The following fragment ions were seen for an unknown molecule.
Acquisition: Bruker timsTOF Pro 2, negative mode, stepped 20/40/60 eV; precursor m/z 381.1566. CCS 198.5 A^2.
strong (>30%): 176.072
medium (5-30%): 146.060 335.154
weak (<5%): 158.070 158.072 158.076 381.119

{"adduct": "[M+HCOO]-", "neutral_mass": "336.1586", "precursor_ion": "C20H21N4O4-", "fragments": "335.154 C19H19N4O2-, 176.072 C10H10NO2-, 146.060 C9H8NO-", "neutral_losses": "CH2O2 (formic acid from the adduct) to 335.154", "formula": "C19H20N4O2", "rdbe": "12", "groups": "alcohol; urea; benzene ring; pyrazole", "smiles": "O=C(Nc1cnn(-c2ccccc2)c1)NC(CCO)c1ccccc1", "name": "1-[(1R)-3-hydroxy-1-phenylpropyl]-3-(1-phenyl-1H-pyrazol-4-yl)urea"}
